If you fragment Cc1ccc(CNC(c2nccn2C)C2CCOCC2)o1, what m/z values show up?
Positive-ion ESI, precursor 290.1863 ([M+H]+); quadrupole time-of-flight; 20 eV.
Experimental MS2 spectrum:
179.1182 (100); 95.0496 (70); 196.1447 (18);
149.1076 (10); 83.0609 (6); 161.1078 (4);
290.1869 (2)
Ion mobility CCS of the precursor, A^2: 167.1
